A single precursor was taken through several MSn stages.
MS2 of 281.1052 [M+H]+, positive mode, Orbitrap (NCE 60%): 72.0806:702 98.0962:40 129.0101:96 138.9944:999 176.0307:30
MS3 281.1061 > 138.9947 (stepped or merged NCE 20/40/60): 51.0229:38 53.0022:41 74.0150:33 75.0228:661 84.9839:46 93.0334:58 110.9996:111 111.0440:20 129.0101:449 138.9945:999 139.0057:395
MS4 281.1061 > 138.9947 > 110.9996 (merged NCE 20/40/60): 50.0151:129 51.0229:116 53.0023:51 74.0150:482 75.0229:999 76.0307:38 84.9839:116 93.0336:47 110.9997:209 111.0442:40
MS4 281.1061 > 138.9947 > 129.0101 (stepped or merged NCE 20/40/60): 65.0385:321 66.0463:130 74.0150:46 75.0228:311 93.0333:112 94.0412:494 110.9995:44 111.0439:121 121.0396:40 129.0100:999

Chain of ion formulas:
C14H18ClN2O2+ -(C7H14N2O)-> C7H4ClO+ -(CO)-> C6H4Cl+
{"formula": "C14H17ClN2O2", "smiles": "C(=O)(C(C)NC(=O)c1ccc(Cl)cc1)N1CCCC1"}
